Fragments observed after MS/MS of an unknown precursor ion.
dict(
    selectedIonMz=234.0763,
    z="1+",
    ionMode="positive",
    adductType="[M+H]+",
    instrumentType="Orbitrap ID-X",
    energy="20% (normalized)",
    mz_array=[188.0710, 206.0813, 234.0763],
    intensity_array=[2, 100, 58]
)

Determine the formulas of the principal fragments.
206.0813 C11H12NO3+
What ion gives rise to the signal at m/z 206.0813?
C11H12NO3+
Which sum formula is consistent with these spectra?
C12H11NO4
How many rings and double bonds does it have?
8
Identify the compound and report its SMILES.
COc1cc2ccc(C(=O)O)nc2cc1OC
